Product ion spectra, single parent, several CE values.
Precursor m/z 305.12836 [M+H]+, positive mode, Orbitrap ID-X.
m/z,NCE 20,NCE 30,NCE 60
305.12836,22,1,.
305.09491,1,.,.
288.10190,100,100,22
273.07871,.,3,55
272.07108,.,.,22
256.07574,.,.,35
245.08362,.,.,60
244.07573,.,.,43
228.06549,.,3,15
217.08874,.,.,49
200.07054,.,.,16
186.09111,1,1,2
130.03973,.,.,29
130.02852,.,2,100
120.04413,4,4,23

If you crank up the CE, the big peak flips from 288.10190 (C19H14NO2+) to 130.02852 (C8H4NO+).
Which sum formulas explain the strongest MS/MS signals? 288.10190 C19H14NO2+; 273.07871 C18H11NO2+; 272.07108 C18H10NO2+; 256.07574 C18H10NO+; 245.08362 C17H11NO+; 244.07573 C17H10NO+; 217.08874 C16H11N+; 130.02852 C8H4NO+. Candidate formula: C19H16N2O2. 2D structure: COc1ccc(C=Nc2ccccc2C(N)=O)c2ccccc12.
